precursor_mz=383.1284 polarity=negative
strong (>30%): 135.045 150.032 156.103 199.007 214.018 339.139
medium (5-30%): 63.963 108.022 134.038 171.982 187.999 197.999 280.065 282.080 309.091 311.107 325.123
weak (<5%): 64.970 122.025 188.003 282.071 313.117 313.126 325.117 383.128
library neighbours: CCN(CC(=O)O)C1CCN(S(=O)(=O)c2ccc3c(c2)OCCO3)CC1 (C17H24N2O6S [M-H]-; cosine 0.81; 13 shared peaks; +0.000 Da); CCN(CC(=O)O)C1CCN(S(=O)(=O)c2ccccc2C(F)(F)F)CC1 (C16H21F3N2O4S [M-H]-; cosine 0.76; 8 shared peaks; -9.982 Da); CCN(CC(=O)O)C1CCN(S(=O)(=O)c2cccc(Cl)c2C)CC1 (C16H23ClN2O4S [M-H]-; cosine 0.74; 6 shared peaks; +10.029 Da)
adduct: [M-H]-
candidate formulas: C17H24N2O6S (+0.4 ppm), C10H24N8O4S2 (-1.3 ppm), C14H28N2O6S2 (-8.3 ppm); 128 CHNOPSFCl formulas within 10 ppm
formula: C17H24N2O6S
fragments: 214.018 C8H8NO4S-; 199.007 C8H7O4S-; 135.045 C8H7O2-
rdbe: 7
smiles: CCN(CC(=O)O)C1CCN(S(=O)(=O)c2cccc3c2OCCO3)CC1
name: 2-{[1-(2,3-dihydro-1,4-benzodioxine-5-sulfonyl)piperidin-4-yl](ethyl)amino}acetic acid
instrument: Bruker timsTOF Pro 2
collision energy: 40 eV
ccs: 182.4
